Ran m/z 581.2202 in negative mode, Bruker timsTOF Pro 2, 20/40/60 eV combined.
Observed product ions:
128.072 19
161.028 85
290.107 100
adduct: [2M-H]-
precursor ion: C24H41N2O10S2-
fragments: 290.107 C12H20NO5S-, 161.028 C6H9O3S-, 128.072 C6H10NO2-
formula: C12H21NO5S
rdbe: 3
groups: carboxylic acid; amide; sulfone; piperidine
name: 1-[2-(2-methylpropanesulfonyl)acetyl]piperidine-3-carboxylic acid
smiles: CC(C)CS(=O)(=O)CC(=O)N1CCCC(C(=O)O)C1
